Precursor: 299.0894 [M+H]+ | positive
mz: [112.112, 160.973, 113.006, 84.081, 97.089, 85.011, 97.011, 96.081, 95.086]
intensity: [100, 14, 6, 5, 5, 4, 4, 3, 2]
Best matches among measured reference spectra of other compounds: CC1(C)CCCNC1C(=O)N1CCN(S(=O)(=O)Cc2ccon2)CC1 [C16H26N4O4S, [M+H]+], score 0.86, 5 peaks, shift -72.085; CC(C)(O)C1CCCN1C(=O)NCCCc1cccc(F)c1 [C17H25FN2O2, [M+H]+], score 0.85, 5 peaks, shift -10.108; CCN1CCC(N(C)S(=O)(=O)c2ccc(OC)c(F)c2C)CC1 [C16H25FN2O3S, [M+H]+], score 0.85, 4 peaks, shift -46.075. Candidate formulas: C18H15FOS (-2.1 ppm), C13H15F5S (+2.2 ppm), C11H15N4O4P (-3.2 ppm), C13H18N2O2S2 (+3.9 ppm), C15H16F2O2S (-6.0 ppm); 54 CHNOPSFCl formulas within 10 ppm. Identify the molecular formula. C13H18N2O2S2. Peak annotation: 160.973 C5H5O2S2+; 112.112 C7H14N+; 97.089 C6H11N+; 97.011 C5H5S+; 96.081 C6H10N+; 85.011 C4H5S+; 84.081 C5H10N+. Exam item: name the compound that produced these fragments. 3,3-dimethyl-1-[(4-methylthiophen-2-yl)sulfonyl]piperidine-2-carbonitrile. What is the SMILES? Cc1csc(S(=O)(=O)N2CCCC(C)(C)C2C#N)c1. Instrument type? Bruker timsTOF Pro 2. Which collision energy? 20/40/60 eV combined.
